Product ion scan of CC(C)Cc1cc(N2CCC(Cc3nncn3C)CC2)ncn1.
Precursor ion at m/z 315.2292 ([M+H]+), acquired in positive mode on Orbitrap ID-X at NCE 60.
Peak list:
'67.054' '5.3' <C5H7+>
'97.063' '9.7' <C4H7N3+>
'98.071' '8.1' <C4H8N3+>
'110.071' '40.4' <C5H8N3+>
'122.071' '4.5' <C6H8N3+>
'123.079' '7.6' <C6H9N3+>
'134.071' '6.2' <C7H8N3+>
'136.087' '19.0' <C7H10N3+>
'164.118' '100.0' <C9H14N3+>
'165.126' '7.4' <C9H15N3+>
'176.118' '4.8' <C10H14N3+>
'216.150' '3.8' <C13H18N3+>
